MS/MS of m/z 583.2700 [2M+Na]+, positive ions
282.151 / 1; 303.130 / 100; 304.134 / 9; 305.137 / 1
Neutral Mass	280.1399
Formula	C12H19F3N2O2
Rdbe	3
Instrument	Bruker timsTOF Pro 2
Collision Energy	20/40/60 eV combined
Ccs	219.1
